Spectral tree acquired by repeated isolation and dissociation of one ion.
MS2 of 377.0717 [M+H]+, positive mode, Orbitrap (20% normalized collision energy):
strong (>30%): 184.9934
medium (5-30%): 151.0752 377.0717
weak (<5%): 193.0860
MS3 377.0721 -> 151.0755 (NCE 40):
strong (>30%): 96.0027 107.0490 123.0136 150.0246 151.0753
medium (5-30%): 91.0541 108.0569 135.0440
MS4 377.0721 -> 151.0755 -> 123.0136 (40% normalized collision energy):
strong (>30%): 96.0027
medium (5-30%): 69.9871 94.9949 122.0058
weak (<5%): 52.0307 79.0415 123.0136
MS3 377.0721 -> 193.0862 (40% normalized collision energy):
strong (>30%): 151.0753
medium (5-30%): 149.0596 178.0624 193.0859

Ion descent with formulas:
C18H18ClN2O3S+ -(C9H7ClN2OS)-> C9H11O2+
C18H18ClN2O3S+ -(C7H5ClN2S)-> C11H13O3+
Formula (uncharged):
C18H17ClN2O3S
What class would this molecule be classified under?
Methoxybenzenes
Molecular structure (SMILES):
c1(Cl)ccc2nc(NC(=O)CCc3ccc(OC)c(OC)c3)sc2c1
